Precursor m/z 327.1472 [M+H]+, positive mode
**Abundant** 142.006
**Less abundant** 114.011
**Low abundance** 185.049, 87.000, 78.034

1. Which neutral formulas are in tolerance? C16H23ClN2O3 (+0.6 ppm), C13H24ClFN2O4 (-2.9 ppm), C11H20F6N2O2 (-9.1 ppm), C19H19FN2O2 (-9.6 ppm), C13H27ClN2O3S (-9.7 ppm); 44 CHNOPSFCl formulas within 10 ppm
2. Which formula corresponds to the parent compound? C16H23ClN2O3
3. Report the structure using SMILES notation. c1c(Cl)cn(C)c1C(=O)N1CCOCC1C1CCCC1OC
4. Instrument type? Bruker timsTOF Pro 2
5. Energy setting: 40 eV
6. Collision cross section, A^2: 172.0
